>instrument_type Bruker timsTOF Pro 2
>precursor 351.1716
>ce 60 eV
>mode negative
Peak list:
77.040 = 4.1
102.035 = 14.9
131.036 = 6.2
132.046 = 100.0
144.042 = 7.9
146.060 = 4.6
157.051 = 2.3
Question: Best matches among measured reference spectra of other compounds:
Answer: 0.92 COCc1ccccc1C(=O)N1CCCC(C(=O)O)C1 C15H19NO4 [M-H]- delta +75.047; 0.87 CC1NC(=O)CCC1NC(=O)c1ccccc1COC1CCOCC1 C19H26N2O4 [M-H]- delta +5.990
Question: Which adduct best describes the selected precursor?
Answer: [M-H]-
Question: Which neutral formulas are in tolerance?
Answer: C21H24N2O3 (+0.5 ppm), C13H25F5N2O3 (+1.0 ppm), C15H29ClN2O5 (+6.7 ppm), C21H24F4 (-7.2 ppm), C18H28N2O3S (-9.1 ppm); 47 CHNOPSFCl formulas within 10 ppm
Question: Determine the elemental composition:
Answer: C21H24N2O3
Question: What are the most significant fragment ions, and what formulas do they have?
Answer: 146.060 C9H8NO-; 144.042 C9H6NO-; 132.046 C8H6NO-; 131.036 C8H5NO-; 102.035 C7H4N-; 77.040 C6H5-
Question: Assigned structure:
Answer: COCc1ccccc1C(=O)NCC1CC(=O)N(C)C1c1ccccc1
Question: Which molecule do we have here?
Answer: 2-(methoxymethyl)-N-{[(2R,3S)-1-methyl-5-oxo-2-phenylpyrrolidin-3-yl]methyl}benzamide
